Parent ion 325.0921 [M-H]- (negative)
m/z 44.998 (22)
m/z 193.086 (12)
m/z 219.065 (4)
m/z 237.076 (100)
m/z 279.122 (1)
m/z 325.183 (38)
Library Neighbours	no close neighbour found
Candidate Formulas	C15H18O8 (-2.4 ppm), C11H23ClN4OS2 (-2.5 ppm), C10H15N8O3P (-3.4 ppm), C17H12F2N4O (+4.5 ppm); 32 CHNOPSFCl formulas within 5 ppm
Formula	C15H18O8
Fragments	237.076 C12H13O5-, 193.086 C11H13O3-, 44.998 CHO2-
Instrument	Orbitrap ID-X
Collision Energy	NCE 20%
